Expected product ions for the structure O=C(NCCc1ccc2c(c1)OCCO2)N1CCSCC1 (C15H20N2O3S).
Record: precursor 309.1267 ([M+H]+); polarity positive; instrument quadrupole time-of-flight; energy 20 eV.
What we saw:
[104.054]=100 [309.127]=8 [163.076]=6 [130.033]=5
[206.081]=4
CCS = 168.7
